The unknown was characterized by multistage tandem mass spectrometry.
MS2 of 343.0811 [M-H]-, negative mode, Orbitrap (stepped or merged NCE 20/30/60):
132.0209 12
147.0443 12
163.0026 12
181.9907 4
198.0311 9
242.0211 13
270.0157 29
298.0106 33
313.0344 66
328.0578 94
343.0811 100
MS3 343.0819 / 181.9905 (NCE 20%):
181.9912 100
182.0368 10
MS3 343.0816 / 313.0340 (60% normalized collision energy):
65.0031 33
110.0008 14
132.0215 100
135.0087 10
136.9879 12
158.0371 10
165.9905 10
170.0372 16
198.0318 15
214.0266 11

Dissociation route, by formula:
C18H15O7-, minus C2H6 gives C16H9O7-
Q: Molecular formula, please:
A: C18H16O7
Q: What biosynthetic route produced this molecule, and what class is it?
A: Shikimates and Phenylpropanoids > Flavonoids
Q: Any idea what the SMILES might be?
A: COc1ccc(-c2cc(=O)c3c(O)c(OC)c(O)cc3o2)cc1OC
Q: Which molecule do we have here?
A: Eupatilin
